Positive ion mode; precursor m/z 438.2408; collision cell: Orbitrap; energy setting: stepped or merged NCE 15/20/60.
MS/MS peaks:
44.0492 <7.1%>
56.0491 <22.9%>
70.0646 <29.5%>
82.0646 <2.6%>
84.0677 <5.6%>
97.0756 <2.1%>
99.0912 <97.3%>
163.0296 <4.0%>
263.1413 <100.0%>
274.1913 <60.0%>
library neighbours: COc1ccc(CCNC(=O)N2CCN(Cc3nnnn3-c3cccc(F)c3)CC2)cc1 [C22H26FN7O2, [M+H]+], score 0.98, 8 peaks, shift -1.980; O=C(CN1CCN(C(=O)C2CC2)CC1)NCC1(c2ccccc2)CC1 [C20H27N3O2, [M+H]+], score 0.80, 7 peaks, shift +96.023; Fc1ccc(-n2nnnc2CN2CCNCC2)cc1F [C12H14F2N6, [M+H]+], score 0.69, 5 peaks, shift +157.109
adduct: [M+H]+
formula: C23H28FN7O
smiles: CC(C)(C)c1ccc(NC(=O)N2CCN(Cc3nnnn3-c3ccc(F)cc3)CC2)cc1
